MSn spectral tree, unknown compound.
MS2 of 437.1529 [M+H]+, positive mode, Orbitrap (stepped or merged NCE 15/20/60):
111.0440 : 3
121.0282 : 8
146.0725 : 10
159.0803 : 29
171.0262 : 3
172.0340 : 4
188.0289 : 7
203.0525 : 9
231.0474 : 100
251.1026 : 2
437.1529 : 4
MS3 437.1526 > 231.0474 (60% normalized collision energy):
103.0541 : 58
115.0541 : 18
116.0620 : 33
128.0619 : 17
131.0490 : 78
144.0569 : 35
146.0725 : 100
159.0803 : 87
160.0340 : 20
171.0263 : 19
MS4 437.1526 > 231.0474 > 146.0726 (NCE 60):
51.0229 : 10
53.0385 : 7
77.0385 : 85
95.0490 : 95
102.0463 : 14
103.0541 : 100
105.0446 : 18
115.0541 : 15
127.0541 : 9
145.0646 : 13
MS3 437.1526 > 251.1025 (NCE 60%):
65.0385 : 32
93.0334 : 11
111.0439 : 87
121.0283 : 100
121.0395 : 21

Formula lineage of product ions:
C24H25N2O4S+ -(C11H14N2O2)-> C13H11O2S+ -(C3HOS)-> C10H10O+
{"formula": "C24H24N2O4S", "smiles": "c1ccc(C(=O)N2CCN(C(=O)c3cc(-c4ccc(OC)cc4)c(C)s3)CC2)cc1O"}
